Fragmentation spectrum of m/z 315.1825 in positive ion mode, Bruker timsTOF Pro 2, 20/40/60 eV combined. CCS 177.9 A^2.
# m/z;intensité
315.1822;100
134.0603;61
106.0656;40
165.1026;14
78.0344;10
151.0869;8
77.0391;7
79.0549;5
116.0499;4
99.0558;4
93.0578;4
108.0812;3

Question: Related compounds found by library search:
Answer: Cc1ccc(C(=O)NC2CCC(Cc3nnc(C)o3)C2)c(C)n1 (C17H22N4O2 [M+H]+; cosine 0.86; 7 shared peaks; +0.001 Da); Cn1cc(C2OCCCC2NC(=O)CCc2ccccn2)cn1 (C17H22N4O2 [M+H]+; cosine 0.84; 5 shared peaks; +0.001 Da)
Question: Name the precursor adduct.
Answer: [M+H]+
Question: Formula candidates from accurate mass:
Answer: C17H22N4O2 (+3.0 ppm), C9H26N6O4S (+5.1 ppm), C14H23F5N2 (-9.3 ppm), C22H22N2 (-9.8 ppm); 28 CHNOPSFCl formulas within 10 ppm
Question: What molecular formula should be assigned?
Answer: C17H22N4O2
Question: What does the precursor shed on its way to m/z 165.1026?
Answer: C8H10N2O
Question: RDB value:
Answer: 9
Question: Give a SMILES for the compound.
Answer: CCc1cnccc1C(=O)NC1CCC(Cc2nnc(C)o2)C1
